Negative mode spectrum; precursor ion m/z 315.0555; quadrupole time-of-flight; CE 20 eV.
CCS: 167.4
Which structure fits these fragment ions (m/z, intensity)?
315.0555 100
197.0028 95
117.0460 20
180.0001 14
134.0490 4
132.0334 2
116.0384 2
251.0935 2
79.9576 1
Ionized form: [M-H]-. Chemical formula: C14H12N4O3S. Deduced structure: NC(=O)c1ccccc1NS(=O)(=O)c1c[nH]c2ncccc12.
